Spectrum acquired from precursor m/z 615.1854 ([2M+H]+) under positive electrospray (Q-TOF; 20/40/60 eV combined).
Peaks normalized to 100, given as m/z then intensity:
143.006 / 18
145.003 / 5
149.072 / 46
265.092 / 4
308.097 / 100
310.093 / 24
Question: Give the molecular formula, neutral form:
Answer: C15H15ClFN3O
Question: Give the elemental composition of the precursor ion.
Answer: C30H31Cl2F2N6O2+
Question: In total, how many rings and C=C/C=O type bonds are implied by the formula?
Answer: 9
Question: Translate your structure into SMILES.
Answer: Cn1nc(C(=O)NCc2ccc(F)c(Cl)c2)cc1C1CC1
Question: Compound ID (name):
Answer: N-[(3-chloro-4-fluorophenyl)methyl]-5-cyclopropyl-1-methyl-1H-pyrazole-3-carboxamide
